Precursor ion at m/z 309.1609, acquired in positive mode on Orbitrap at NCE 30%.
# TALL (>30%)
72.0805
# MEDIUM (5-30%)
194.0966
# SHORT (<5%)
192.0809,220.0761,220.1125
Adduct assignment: [M+H]+. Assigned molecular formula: C19H20N2O2. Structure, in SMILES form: c1ccc2c(c1)C(C(=O)OCCN(C)C)c1cccnc1C=C2.
